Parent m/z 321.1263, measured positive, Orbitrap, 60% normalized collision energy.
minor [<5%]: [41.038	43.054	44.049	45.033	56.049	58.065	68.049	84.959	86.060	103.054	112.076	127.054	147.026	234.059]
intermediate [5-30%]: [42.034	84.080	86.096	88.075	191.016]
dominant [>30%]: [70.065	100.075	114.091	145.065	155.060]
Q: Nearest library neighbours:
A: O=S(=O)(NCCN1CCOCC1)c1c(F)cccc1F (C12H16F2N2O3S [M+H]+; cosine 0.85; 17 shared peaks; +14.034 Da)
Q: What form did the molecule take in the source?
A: [M+H]+
Q: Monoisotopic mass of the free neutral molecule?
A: 320.1195
Q: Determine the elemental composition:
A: C16H20N2O3S
Q: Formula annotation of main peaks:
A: 191.016 C10H7O2S+; 114.091 C6H12NO+; 100.075 C5H10NO+; 88.075 C4H10NO+; 86.096 C5H12N+; 84.080 C5H10N+; 70.065 C4H8N+; 42.034 C2H4N+
Q: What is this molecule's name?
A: N-[2-(morpholin-4-yl)ethyl]naphthalene-2-sulfonamide
Q: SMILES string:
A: O=S(=O)(NCCN1CCOCC1)c1ccc2ccccc2c1
